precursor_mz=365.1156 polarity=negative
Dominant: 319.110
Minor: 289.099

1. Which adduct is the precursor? [M+HCOO]-
2. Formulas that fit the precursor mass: C16H17FN2O4 (+0.5 ppm), C13H18F2N2O5 (-3.1 ppm), C11H18ClFN6O2 (+3.2 ppm), C12H24F3O2PS (-4.0 ppm); 30 CHNOPSFCl formulas within 5 ppm
3. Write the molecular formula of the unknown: C16H17FN2O4
4. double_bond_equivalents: 9
5. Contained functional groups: amide, alcohol, methoxy, benzene ring, pyridine, aryl fluoride
6. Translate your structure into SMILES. COc1cn(CC(=O)NCc2ccc(F)cc2)c(CO)cc1=O
7. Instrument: Orbitrap ID-X
8. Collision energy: 15% (normalized)
